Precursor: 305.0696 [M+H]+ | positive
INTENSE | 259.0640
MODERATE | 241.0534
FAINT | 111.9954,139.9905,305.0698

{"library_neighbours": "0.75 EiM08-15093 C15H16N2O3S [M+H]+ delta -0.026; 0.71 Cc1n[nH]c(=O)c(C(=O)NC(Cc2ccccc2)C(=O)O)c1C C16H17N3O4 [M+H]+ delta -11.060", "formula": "C15H13ClN2O3", "precursor_ion": "C15H14ClN2O3+", "fragments": "259.0640 C14H12ClN2O+, 241.0534 C14H10ClN2+, 139.9905 C6H3ClNO+", "smiles": "O=C(NC(Cc1ccccc1)C(=O)O)c1cc(Cl)ccn1", "instrument": "Bruker timsTOF Pro 2", "collision_energy": "20 eV", "ccs": "168.2"}
